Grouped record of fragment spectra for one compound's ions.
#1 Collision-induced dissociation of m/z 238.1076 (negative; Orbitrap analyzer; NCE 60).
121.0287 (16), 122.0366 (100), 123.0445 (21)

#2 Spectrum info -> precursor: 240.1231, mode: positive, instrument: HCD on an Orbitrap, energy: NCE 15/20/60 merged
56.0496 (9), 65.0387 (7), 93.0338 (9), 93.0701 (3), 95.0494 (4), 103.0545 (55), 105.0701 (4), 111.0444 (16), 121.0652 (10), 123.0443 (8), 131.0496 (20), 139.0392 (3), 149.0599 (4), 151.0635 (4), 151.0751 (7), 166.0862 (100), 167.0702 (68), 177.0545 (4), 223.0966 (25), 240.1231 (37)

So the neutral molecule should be 239.1149 from 238.1076 as [M-H]-, 239.1158 from 240.1231 as [M+H]+.
Question: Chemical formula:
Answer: C12H17NO4
Question: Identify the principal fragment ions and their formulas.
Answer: from the [M+H]+ precursor, 223.0966 C12H15O4+; 167.0702 C9H11O3+; 166.0862 C9H12NO2+; 131.0496 C9H7O+; 103.0545 C8H7+
Question: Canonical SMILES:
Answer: CCOC(=O)C(C)(N)Cc1ccc(O)c(O)c1
Question: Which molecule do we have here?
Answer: Methyldopate
